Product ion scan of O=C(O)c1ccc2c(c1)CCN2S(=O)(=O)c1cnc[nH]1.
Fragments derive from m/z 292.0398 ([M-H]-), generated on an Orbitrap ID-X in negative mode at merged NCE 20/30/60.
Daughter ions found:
129.984: 1.00
292.040: 0.99
82.017: 0.67
66.022: 0.25
41.998: 0.08
79.957: 0.07
67.030: 0.06
130.992: 0.05
65.014: 0.04
69.009: 0.02
